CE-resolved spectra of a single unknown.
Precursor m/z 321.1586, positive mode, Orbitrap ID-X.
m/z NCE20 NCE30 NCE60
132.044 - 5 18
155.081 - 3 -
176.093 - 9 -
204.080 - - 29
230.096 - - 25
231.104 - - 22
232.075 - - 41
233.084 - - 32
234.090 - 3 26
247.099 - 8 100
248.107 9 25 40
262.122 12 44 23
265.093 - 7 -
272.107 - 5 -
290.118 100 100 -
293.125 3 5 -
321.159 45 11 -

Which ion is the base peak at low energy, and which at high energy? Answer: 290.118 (C19H16NO2+) and 247.099 (C17H13NO+), respectively.
{"adduct": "[M+H]+", "fragments": "290.118 C19H16NO2+, 262.122 C18H16NO+, 248.107 C17H14NO+, 247.099 C17H13NO+, 234.090 C16H12NO+, 233.084 C16H11NO+, 232.075 C16H10NO+, 231.104 C17H13N+", "formula": "C20H20N2O2", "smiles": "COc1cccc(-c2[nH]c3ccccc3c2C2CCC(=O)N2C)c1"}
